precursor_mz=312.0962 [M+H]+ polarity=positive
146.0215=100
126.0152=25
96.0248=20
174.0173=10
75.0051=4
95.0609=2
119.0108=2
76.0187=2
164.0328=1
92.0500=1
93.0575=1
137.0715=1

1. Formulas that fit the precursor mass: C14H12F3N3O2 (+2.5 ppm), C11H16ClF6N (+4.4 ppm), C9H15F2N5O3S (+8.2 ppm); 51 CHNOPSFCl formulas within 10 ppm
2. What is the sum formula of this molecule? C14H12F3N3O2
3. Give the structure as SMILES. COc1ncc(C)cc1NC(=O)c1ccc(C(F)(F)F)nc1
4. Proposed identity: N-(2-methoxy-5-methylpyridin-3-yl)-6-(trifluoromethyl)pyridine-3-carboxamide
5. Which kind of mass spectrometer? Bruker timsTOF Pro 2
6. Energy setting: 60 eV
7. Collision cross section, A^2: 175.3
